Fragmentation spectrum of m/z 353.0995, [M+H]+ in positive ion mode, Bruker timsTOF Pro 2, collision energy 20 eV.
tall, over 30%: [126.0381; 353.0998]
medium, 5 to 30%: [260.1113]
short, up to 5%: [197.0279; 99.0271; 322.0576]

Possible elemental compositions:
C18H15F3O4 (-0.1 ppm), C16H20N2O3S2 (+2.0 ppm), C9H14F6N6S (+4.9 ppm), C24H13FO2 (+6.4 ppm); 120 CHNOPSFCl formulas within 10 ppm
From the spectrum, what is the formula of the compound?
C16H20N2O3S2
Name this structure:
N-[(5-ethyl-1,3-thiazol-2-yl)methyl]-N,2-dimethyl-2,3-dihydro-1-benzofuran-5-sulfonamide
Tentative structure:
CCc1cnc(CN(C)S(=O)(=O)c2ccc3c(c2)CC(C)O3)s1
